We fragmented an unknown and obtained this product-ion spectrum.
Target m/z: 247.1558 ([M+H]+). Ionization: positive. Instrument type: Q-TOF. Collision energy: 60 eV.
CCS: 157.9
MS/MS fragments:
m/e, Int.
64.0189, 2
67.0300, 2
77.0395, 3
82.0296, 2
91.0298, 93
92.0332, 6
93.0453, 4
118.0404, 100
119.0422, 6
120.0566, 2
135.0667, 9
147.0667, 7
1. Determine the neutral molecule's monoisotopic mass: 246.1481
2. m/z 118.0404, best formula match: C6H4N3+
3. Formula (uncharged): C13H18N4O
4. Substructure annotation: aniline nitrogen; nitrile; pyridine
5. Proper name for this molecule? 2-amino-6-{[1-(oxolan-3-yl)propan-2-yl]amino}pyridine-3-carbonitrile
6. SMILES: c1(C#N)ccc(NC(C)CC2CCOC2)nc1N
